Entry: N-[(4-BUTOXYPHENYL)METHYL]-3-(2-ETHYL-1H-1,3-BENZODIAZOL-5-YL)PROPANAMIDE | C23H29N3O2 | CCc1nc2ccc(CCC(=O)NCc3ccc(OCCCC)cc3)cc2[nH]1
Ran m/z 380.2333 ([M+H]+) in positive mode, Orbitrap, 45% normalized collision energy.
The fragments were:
380.234 71 <C23H30N3O2+>,
218.129 32 <C12H16N3O+>,
201.103 34 <C12H13N2O+>,
173.108 20 <C11H13N2+>,
163.112 163 <C11H15O+>,
159.092 95 <C10H11N2+>,
120.044 28 <C7H6NO+>,
107.049 999 <C7H7O+>,
98.096 23
